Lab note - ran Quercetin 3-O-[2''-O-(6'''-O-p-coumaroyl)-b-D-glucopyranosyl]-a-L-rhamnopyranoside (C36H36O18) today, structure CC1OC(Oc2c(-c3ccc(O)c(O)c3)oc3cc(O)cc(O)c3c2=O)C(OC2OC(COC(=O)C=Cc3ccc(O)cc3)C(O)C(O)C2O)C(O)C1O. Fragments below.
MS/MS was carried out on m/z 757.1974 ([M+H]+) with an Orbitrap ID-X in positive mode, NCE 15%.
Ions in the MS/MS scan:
{111.044, 3} <C6H7O2+>; {147.044, 100} <C9H7O2+>; {165.055, 33} <C9H9O3+>; {257.081, 17} <C15H13O4+>; {275.092, 5} <C15H15O5+>; {291.087, 5} <C15H15O6+>; {293.103, 4} <C15H17O6+>; {303.050, 17} <C15H11O7+>; {309.097, 24} <C15H17O7+>; {419.134, 7} <C21H23O9+>; {449.108, 3} <C21H21O11+>
